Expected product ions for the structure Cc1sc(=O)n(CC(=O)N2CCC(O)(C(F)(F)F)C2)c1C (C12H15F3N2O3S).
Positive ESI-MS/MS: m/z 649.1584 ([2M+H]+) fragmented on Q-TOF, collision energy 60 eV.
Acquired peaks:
114.0373 66
142.0318 88
170.0288 100
CCS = 217.8
